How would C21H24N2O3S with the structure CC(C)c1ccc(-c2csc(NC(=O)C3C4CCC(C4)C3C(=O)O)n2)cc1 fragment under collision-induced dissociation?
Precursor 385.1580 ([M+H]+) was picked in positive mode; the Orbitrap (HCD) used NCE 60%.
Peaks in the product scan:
67.0538;23
73.0280;12
93.0694;2
121.0645;4
135.0257;6
139.0749;11
150.0365;2
167.0697;5
177.0478;100
203.0270;5
219.0949;67
325.0997;3
367.1471;3
